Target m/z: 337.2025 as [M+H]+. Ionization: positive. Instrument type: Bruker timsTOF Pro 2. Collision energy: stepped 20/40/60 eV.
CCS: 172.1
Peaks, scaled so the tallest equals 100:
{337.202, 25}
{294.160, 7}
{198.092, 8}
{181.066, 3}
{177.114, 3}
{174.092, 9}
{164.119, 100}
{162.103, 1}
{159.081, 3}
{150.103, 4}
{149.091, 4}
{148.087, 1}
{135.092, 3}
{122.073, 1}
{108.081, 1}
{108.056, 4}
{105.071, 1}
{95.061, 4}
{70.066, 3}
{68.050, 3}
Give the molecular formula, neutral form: C20H24N4O. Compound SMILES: Cc1c(C(C)NCc2cnc(N3CCCC3)nc2)oc2ccccc12. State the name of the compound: [1-(3-methyl-1-benzofuran-2-yl)ethyl]({[2-(pyrrolidin-1-yl)pyrimidin-5-yl]methyl})amine.
